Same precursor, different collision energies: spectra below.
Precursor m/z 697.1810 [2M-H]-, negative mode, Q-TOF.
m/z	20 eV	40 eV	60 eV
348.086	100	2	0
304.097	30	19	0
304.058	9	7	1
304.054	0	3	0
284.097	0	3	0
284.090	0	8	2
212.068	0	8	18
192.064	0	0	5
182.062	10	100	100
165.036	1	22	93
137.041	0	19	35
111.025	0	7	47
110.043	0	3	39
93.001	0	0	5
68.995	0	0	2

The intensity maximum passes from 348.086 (C15H14F4NO4-) at low energy to 182.062 (C9H9FNO2-) at high energy.
{"fragments": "348.086 C15H14F4NO4-; 304.097 C14H14F4NO2-; 182.062 C9H9FNO2-; 165.036 C9H6FO2-; 137.041 C8H6FO-; 111.025 C6H4FO-", "formula": "C15H15F4NO4", "smiles": "CC(Oc1cccc(F)c1)C(=O)N1CCC(C(=O)O)(C(F)(F)F)C1"}
